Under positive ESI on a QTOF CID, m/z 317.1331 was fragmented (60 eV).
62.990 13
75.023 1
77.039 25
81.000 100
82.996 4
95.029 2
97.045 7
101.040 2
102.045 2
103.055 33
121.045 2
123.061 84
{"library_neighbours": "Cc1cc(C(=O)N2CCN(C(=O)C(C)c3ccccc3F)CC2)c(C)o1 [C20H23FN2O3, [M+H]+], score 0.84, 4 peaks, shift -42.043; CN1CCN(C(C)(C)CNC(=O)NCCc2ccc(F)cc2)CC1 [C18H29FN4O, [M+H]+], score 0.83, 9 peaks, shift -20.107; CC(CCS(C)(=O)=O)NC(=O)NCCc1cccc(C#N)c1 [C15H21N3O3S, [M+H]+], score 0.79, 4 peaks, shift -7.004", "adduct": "[M+H]+", "formula": "C14H21FN2O3S", "fragments": "123.061 C8H8F+, 103.055 C8H7+, 81.000 CH5O2S+", "smiles": "Cc1ccc(CNC(=O)NC(C)CCS(C)(=O)=O)cc1F"}
